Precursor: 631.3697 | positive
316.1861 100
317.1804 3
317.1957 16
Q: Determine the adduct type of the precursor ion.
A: [2M+H]+
Q: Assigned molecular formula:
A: C15H21N7O
Q: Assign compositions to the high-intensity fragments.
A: 316.1861 C15H22N7O+
Q: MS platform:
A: Bruker timsTOF Pro 2
Q: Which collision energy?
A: 20 eV
Q: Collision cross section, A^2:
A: 236.1
